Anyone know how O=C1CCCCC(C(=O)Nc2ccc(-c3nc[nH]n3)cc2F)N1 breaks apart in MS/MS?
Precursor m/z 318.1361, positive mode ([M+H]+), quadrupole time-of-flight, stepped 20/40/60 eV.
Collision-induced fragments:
mz <- c(67.055, 69.071, 84.081, 94.066, 112.076, 152.062, 179.073, 318.137)
intensity <- c(4, 4, 11, 3, 38, 8, 100, 24)
ion <- c("C5H7+", "C5H9+", "C5H10N+", NA, "C6H10NO+", NA, "C8H8FN4+", "C15H17FN5O2+")
